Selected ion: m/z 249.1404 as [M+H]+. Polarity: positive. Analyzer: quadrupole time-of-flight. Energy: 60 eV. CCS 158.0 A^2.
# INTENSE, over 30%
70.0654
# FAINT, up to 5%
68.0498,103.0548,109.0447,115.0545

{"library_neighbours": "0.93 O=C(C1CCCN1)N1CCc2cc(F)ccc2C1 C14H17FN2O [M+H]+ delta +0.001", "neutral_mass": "248.1325", "formula": "C14H17FN2O", "precursor_ion": "C14H18FN2O+", "fragments": "103.0548 C8H7+; 70.0654 C4H8N+; 68.0498 C4H6N+", "smiles": "O=C(C1CCCN1)N1CCc2cccc(F)c2C1"}
